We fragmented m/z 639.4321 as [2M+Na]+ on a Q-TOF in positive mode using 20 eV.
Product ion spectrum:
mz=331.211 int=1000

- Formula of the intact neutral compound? C16H28N4O2
